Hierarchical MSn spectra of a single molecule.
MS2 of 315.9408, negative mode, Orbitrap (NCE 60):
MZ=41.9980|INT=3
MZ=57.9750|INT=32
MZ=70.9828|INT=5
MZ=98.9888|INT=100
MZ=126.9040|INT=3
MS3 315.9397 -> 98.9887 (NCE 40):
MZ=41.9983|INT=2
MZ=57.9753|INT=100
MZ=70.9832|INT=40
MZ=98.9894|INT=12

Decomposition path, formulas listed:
C9H7IN3S- -(C7H6I)-> C2HN3S-
Adduct: [M-H]-
Formula: C9H8IN3S
Smiles: Ic1ccc(CSc2ncn[nH]2)cc1
